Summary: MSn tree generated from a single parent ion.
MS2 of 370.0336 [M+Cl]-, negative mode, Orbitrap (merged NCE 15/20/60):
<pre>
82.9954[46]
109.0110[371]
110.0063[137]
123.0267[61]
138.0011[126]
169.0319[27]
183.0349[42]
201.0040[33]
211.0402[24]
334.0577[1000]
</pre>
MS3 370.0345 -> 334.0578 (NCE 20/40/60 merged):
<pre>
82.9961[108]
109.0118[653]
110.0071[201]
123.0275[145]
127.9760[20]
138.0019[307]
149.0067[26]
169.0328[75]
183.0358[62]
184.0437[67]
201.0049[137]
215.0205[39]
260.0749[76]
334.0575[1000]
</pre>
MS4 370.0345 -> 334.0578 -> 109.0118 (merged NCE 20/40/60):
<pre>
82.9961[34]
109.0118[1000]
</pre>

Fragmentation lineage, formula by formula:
C16H17ClNO3S2- -(ClH)-> C16H16NO3S2- -(C10H11NO3S)-> C6H5S-
1. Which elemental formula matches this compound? C16H17NO3S2
2. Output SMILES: S(CC(=O)Nc1cc(C)c(C(=O)OCC)s1)c1ccccc1
